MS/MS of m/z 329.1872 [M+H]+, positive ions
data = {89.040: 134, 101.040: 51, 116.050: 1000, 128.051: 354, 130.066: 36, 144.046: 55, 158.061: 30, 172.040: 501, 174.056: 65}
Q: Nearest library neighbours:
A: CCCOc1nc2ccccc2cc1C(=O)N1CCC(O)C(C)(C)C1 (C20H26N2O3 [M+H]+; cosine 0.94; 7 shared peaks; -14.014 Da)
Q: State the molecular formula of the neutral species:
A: C19H24N2O3
Q: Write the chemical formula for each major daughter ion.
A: 174.056 C10H8NO2+; 172.040 C10H6NO2+; 144.046 C9H6NO+; 128.051 C9H6N+; 116.050 C8H6N+
Q: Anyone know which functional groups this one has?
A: amide; alcohol; benzene ring; pyridine
Q: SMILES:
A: CCCOc1nc2ccccc2cc1C(=O)N(C)CC1CC(O)C1
Q: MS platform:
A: Bruker timsTOF Pro 2
Q: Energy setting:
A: 60 eV
